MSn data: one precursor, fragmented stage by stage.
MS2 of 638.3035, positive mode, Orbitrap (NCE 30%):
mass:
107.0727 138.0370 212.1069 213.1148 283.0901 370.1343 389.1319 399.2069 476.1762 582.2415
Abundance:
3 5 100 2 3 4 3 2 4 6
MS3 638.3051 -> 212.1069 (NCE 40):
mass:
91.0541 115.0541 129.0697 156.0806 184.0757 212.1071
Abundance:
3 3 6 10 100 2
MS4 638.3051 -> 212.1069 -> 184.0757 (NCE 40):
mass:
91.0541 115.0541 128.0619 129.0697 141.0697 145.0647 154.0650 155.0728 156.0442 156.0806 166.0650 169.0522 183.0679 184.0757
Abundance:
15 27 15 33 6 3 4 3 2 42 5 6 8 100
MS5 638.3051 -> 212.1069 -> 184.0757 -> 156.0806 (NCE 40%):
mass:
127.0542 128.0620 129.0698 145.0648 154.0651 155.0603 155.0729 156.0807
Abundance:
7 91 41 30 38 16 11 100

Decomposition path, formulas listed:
C38H44N3O4S+ -(C24H30N2O3S)-> C14H14NO+ -(C2H4)-> C12H10NO+ -(CO)-> C11H10N+
ADDUCT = [M+H]+
FORMULA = C38H43N3O4S
SMILES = CCOc1ccc(-c2ccc(Cn3c(CC(C)(C)C(=O)O)c(SC(C)(C)C)c4cc(OCc5ccc(C)cn5)ccc43)cc2)cn1
NAME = Fiboflapon
